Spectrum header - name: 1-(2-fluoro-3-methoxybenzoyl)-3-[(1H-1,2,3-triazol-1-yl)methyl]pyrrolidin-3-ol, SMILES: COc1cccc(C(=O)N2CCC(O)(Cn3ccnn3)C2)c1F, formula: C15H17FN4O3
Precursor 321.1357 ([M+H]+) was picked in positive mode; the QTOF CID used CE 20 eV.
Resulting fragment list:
strong (>30%): 153.0352 [C8H6FO2+]
medium (5-30%): 170.0614 [C8H9FNO2+] 222.0932 [C12H13FNO2+] 238.0866 321.1357 [C15H18FN4O3+]
weak (<5%): 82.0650 [C5H8N+] 252.1027 [C13H15FNO3+] 293.1295
CCS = 171.9
